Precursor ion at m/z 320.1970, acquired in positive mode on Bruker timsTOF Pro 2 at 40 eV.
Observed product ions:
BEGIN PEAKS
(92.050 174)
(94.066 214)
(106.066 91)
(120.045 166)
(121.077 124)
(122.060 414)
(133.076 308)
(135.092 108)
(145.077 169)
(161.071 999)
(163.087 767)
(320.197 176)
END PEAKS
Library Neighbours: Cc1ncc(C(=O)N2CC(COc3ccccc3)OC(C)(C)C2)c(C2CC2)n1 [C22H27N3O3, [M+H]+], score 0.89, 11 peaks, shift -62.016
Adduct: [M+H]+
Neutral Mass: 319.1896
Formula: C17H25N3O3
Fragments: 163.087 C9H11N2O+; 161.071 C9H9N2O+; 133.076 C8H9N2+; 122.060 C7H8NO+; 94.066 C6H8N+
Smiles: COCC1CN(C(=O)c2cnc(C)nc2C2CC2)CC(C)(C)O1
